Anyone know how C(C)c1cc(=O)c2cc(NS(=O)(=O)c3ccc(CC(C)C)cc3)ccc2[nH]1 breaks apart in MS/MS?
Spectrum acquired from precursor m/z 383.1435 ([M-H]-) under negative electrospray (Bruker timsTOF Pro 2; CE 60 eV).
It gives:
Large, >30% | 133.102; 197.064
Medium, 5-30% | 63.963; 149.097; 186.081; 199.075
Small, <5% | 171.058; 255.147; 275.120
